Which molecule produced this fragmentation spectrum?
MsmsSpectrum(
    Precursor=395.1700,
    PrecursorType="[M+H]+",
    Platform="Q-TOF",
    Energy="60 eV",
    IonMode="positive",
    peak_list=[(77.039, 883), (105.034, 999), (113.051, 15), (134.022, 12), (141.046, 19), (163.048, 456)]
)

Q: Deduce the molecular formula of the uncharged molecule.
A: C19H21F3N4O2
Q: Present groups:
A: amide; benzene ring; piperidine; pyrazole; trifluoromethyl
Q: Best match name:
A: 1-benzoyl-N-{[1-methyl-3-(trifluoromethyl)-1H-pyrazol-4-yl]methyl}piperidine-4-carboxamide
Q: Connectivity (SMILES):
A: Cn1cc(CNC(=O)C2CCN(C(=O)c3ccccc3)CC2)c(C(F)(F)F)n1
